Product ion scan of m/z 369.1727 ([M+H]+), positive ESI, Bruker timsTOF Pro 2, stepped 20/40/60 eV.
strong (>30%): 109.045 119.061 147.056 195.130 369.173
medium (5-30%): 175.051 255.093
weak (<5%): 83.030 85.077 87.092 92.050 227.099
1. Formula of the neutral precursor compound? C20H21FN4O2
2. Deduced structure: O=C(Cn1c(=O)[nH]c2ccccc21)N1CCN(Cc2cccc(F)c2)CC1
